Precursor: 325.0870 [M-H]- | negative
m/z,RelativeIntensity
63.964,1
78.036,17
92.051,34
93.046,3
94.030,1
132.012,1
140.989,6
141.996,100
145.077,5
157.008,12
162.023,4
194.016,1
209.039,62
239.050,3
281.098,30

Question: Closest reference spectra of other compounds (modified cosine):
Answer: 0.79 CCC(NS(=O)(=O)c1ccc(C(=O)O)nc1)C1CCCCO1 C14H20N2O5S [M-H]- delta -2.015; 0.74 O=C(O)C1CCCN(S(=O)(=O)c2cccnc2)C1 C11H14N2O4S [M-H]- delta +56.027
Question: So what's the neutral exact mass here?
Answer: 326.0936
Question: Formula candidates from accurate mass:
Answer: C14H18N2O5S (+1.9 ppm), C11H16F2N2O7 (+5.3 ppm), C12H15FN6O2S (-5.7 ppm), C11H19F5O3S (-9.9 ppm); 76 CHNOPSFCl formulas within 10 ppm
Question: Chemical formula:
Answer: C14H18N2O5S
Question: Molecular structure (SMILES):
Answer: C=CCC1(NS(=O)(=O)c2ccc(C(=O)O)nc2)CCOCC1
Question: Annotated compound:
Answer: 5-{[4-(prop-2-en-1-yl)oxan-4-yl]sulfamoyl}pyridine-2-carboxylic acid
Question: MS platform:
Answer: Bruker timsTOF Pro 2
Question: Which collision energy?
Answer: 40 eV
Question: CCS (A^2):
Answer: 169.3
